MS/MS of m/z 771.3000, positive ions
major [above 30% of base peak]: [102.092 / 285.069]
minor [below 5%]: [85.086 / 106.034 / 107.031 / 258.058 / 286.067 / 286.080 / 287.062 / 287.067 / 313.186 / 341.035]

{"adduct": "[2M+H]+", "formula": "C20H23N3O3S", "fragments": "102.092 C5H12NO+", "smiles": "s1c2c(c(C(=O)N3CCC(CO)C3)c1NC(=O)c1cccnc1)CCCC2", "name": "N-{3-[3-(hydroxymethyl)pyrrolidine-1-carbonyl]-4,5,6,7-tetrahydro-1-benzothiophen-2-yl}pyridine-3-carboxamide", "instrument": "Bruker timsTOF Pro 2", "collision_energy": "60 eV", "ccs": "265.0"}
